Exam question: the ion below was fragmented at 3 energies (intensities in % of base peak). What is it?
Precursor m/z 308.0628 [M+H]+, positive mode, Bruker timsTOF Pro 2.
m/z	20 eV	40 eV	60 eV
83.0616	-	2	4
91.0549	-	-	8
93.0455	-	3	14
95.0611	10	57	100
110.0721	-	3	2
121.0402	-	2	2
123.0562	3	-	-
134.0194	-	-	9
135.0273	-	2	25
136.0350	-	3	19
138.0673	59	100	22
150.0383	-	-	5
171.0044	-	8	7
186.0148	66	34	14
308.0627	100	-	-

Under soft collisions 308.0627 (C14H15ClN3OS+) leads; under hard collisions 95.0611 (C5H7N2+) leads.
{"fragments": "186.0148 C8H9ClNS+; 136.0350 C8H8S+; 135.0273 C8H7S+; 95.0611 C5H7N2+; 93.0455 C5H5N2+", "formula": "C14H14ClN3OS", "smiles": "Cc1cnc(C(=O)NC2CCCc3sc(Cl)cc32)cn1", "name": "N-(2-chloro-4,5,6,7-tetrahydro-1-benzothiophen-4-yl)-5-methylpyrazine-2-carboxamide"}
